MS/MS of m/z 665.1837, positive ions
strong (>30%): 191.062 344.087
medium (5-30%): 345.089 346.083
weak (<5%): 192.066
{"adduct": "[2M+Na]+", "neutral_mass": "321.0970", "formula": "C15H19N3OS2", "groups": "urea, pyrrolidine, thiophene, thiazole", "smiles": "Cc1nc(C2CCCN2C(=O)NCc2cscc2C)cs1", "instrument": "Bruker timsTOF Pro 2", "collision_energy": "60 eV", "ccs": "245.5"}
